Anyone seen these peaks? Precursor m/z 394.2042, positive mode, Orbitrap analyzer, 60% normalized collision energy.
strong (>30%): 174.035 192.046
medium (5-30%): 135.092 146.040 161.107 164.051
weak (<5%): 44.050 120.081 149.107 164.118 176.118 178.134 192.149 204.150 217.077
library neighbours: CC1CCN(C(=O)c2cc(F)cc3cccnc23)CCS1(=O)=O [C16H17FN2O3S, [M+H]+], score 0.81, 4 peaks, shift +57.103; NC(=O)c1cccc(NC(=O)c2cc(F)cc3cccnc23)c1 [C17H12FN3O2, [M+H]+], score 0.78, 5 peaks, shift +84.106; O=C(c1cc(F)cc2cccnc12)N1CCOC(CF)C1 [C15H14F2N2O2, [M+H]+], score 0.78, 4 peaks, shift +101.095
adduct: [M+H]+
formula: C22H24FN5O
smiles: Fc1cc(C(=O)N2CCC(c3nc(C)n4c3CNCC4)CC2)c2ncccc2c1
